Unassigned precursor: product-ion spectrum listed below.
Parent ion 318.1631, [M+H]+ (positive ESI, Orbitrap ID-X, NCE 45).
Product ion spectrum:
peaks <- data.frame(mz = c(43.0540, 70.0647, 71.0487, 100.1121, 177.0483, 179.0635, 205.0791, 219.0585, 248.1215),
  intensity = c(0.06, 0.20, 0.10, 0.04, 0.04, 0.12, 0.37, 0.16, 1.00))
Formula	C17H23N3OS
Name	5-ethyl-2-({1-[(3-methylthiophen-2-yl)methyl]piperidin-4-yl}oxy)pyrimidine
Smiles	CCc1cnc(OC2CCN(Cc3sccc3C)CC2)nc1
